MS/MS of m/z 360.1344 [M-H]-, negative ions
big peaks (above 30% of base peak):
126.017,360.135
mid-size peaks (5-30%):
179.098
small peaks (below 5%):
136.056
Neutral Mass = 361.1413
Candidate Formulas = C16H19F4N3O2 (+0.9 ppm), C10H21F2N5O7 (+2.1 ppm), C11H20ClF4N7 (+3.3 ppm), C13H21ClFN7O2 (-3.5 ppm), C15H25FN3O2PS (+7.7 ppm); 79 CHNOPSFCl formulas within 10 ppm
Formula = C16H19F4N3O2
Fragments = 179.098 C10H12FN2-; 126.017 C3H3F3NO-
Smiles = O=C(CC(F)(F)F)NCCC(=O)N1CCN(c2ccc(F)cc2)CC1
Instrument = Bruker timsTOF Pro 2
Collision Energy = stepped 20/40/60 eV
Ccs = 183.2
